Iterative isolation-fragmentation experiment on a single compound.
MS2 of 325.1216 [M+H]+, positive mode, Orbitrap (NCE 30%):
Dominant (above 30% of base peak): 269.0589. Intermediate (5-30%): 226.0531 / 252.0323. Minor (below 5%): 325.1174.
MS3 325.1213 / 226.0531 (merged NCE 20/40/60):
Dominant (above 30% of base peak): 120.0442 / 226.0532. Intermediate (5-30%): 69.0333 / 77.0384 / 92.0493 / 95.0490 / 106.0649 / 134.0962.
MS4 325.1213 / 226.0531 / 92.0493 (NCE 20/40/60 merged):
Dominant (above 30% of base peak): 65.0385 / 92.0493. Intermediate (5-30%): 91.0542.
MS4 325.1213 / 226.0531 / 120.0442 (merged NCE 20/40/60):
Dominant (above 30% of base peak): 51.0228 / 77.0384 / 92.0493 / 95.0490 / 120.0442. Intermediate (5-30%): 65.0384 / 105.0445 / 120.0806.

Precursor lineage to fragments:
C15H21N2O4S+, minus C5H9NO gives C10H12NO3S+, minus C4H6O3S gives C6H6N+
C15H21N2O4S+, minus C5H9NO gives C10H12NO3S+, minus C3H6O2S gives C7H6NO+
Elemental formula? C15H20N2O4S
Inferred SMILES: CC1CS(=O)(=O)N(c2ccc(C(=O)NC(C)(C)C)cc2)C1=O
